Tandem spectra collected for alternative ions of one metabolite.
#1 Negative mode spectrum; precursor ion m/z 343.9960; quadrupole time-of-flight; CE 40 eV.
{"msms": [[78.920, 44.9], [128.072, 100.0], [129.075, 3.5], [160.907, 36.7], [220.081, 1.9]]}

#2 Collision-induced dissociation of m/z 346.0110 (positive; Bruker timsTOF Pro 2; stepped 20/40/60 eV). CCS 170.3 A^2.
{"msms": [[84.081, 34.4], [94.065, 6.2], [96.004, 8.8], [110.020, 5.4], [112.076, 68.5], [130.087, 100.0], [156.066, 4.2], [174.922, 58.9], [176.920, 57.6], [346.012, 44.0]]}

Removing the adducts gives 345.0033 from 343.9960 as [M-H]-; 345.0037 from 346.0110 as [M+H]+.
Provide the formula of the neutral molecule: C13H16BrNO3S. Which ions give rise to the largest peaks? from the [M-H]- precursor, 160.907 C4H2BrS-; 128.072 C6H10NO2-; 78.920 Br-. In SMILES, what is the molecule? O=C(O)C1CCN(C(=O)CCc2cc(Br)cs2)CC1.
